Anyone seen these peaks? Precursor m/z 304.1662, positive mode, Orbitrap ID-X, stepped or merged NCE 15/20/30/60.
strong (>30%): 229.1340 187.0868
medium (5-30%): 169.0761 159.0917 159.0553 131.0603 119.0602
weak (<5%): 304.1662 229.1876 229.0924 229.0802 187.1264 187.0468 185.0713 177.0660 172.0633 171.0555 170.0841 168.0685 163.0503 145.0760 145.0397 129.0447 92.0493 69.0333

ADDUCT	[M+H]+
FORMULA	C16H21N3O3
SMILES	CCCn1c(=O)c(CCCOC(=O)NC)nc2ccccc21
NAME	Bamaquimast
